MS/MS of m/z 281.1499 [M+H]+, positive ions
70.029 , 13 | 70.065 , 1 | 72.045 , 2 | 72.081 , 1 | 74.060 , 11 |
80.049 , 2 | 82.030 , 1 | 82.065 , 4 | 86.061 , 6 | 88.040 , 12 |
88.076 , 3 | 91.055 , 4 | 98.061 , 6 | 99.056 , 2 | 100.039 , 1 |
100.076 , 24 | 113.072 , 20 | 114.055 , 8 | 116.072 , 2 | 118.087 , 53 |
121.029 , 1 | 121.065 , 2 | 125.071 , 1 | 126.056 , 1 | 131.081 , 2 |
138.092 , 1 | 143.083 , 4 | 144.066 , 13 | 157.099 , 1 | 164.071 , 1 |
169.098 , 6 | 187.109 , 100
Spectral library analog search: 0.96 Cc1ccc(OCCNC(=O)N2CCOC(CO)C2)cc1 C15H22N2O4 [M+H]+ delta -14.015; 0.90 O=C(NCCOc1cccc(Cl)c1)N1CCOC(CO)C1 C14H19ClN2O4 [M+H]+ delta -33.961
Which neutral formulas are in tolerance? C14H20N2O4 (+1.1 ppm), C7H17F5N6 (-3.1 ppm), C14H23ClF2O (+7.4 ppm); 18 CHNOPSFCl formulas within 10 ppm
From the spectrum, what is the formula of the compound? C14H20N2O4
Which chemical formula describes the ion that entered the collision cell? C14H21N2O4+
Compound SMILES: O=C(NCCOc1ccccc1)N1CCOC(CO)C1
MS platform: Bruker timsTOF Pro 2
CE: 40 eV
Collision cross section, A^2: 166.8
